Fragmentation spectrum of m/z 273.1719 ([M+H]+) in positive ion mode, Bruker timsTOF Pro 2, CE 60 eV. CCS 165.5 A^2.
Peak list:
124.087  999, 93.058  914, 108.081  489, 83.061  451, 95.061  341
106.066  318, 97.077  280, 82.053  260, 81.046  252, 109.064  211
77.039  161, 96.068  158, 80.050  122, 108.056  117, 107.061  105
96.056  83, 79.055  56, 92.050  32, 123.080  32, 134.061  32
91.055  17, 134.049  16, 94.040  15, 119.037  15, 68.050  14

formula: C15H20N4O
name: N-methyl-3-[(1-methyl-1H-pyrazol-4-yl)amino]-N-phenylbutanamide
smiles: CN(C(=O)CC(C)Nc1cnn(C)c1)c1ccccc1
